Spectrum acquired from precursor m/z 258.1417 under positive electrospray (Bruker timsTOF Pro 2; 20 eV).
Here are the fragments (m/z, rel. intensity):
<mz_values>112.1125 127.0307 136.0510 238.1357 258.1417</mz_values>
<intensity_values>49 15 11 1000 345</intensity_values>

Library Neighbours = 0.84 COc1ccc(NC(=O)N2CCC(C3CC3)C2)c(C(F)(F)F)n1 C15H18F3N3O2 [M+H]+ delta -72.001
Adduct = [M+H]+
Neutral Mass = 257.1340
Formula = C12H17F2N3O
Smiles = O=C(c1c[nH]nc1C(F)F)N1CCCCCCC1
Name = 1-[3-(difluoromethyl)-1H-pyrazole-4-carbonyl]azocane
